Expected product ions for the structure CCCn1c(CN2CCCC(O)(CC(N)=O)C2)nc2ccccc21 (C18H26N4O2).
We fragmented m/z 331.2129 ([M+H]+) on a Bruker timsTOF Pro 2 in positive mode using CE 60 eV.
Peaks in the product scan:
- Medium (5-30%): 173.108 [C11H13N2+], 153.103 [C8H13N2O+], 133.077 [C8H9N2+], 132.068 [C8H8N2+], 131.061 [C8H7N2+], 110.096 [C7H12N+], 91.055 [C7H7+], 82.065 [C5H8N+], 81.070 [C6H9+]
- Strong (30-100%): 145.077 [C9H9N2+], 136.076 [C8H10NO+], 124.076 [C7H10NO+], 119.061 [C7H7N2+], 112.076 [C6H10NO+], 108.081 [C7H10N+], 96.081 [C6H10N+]
Collision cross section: 178.0
